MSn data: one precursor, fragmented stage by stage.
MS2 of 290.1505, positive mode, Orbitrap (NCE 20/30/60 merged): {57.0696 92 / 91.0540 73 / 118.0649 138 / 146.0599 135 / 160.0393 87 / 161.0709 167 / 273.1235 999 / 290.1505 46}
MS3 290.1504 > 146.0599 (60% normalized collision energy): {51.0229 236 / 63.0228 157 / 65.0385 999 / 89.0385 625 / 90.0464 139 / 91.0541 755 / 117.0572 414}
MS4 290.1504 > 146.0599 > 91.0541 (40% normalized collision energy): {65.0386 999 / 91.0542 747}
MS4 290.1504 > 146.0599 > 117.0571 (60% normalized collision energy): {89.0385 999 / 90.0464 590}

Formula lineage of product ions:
C15H20N3O3+ -(C6H12N2O2)-> C9H8NO+ -(C2HNO)-> C7H7+
C15H20N3O3+ -(C6H12N2O2)-> C9H8NO+ -(CHO)-> C8H7N+
Question: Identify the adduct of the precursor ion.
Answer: [M+H]+
Question: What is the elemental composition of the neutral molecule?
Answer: C15H19N3O3
Question: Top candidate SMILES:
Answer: Cc1ccc(C(N)=O)cc1N1C(=O)CN(CC(C)C)C1=O
